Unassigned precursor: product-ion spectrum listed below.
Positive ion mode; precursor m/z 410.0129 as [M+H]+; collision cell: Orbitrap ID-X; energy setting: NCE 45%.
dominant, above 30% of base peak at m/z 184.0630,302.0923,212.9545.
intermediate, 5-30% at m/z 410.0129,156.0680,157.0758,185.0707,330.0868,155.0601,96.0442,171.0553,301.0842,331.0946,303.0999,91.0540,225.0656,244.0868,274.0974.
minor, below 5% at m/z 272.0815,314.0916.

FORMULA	C19H12BrN3O3
SMILES	Brc1cc2c(cc1C=Nc1c(-c3ccco3)nc3ccccn13)OCO2
